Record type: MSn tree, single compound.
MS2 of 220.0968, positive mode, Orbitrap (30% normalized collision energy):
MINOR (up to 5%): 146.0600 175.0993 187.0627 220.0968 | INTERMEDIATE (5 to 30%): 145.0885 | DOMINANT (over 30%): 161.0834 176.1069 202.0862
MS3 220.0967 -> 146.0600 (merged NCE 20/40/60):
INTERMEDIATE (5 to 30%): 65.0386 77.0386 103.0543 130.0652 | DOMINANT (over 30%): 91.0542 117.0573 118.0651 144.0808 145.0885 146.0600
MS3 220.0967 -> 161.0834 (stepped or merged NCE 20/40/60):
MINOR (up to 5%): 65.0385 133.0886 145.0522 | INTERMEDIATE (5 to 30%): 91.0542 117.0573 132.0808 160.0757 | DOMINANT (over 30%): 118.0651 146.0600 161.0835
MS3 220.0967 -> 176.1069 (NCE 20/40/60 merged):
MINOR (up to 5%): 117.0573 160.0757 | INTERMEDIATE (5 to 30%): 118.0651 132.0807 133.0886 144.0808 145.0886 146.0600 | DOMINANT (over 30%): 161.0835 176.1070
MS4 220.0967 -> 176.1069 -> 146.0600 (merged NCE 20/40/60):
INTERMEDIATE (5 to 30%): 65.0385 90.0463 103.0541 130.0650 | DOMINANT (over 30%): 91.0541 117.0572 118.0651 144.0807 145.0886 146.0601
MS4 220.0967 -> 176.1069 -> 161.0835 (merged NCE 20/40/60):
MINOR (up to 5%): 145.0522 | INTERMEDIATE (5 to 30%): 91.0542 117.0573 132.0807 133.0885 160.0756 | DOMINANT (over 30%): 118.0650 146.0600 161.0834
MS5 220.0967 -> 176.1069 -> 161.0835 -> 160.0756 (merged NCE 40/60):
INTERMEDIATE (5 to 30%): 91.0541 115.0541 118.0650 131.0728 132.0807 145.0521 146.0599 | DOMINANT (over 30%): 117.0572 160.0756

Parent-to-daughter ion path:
C12H14NO3+ -(C3H6O2)-> C9H8NO+
C12H14NO3+ -(C2H3O2)-> C10H11NO+
C12H14NO3+ -(CO2)-> C11H14NO+ -(C2H6)-> C9H8NO+
C12H14NO3+ -(CO2)-> C11H14NO+ -(CH3)-> C10H11NO+ -(H)-> C10H10NO+
Question: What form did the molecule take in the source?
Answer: [M+H]+
Question: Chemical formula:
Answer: C12H13NO3
Question: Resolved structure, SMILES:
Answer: n1(C)c(C)c(C(=O)O)c2cc(OC)ccc21
